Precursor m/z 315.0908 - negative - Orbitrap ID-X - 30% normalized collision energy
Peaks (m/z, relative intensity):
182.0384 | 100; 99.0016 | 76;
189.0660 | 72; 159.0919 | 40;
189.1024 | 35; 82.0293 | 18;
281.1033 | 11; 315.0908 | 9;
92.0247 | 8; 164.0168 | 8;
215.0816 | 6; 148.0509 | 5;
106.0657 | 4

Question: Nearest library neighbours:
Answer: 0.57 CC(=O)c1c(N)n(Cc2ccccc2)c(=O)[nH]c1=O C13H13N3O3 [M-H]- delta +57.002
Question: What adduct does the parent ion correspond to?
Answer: [M-H]-
Question: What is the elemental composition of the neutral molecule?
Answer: C15H16N4O2S
Question: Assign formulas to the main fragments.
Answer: 189.1024 C11H13N2O-; 189.0660 C10H9N2O2-; 182.0384 C7H8N3OS-; 159.0919 C10H11N2-; 99.0016 C3H3N2S-
Question: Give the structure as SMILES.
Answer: Cc1ccccc1NC(=O)N1CCN(c2nccs2)C(=O)C1
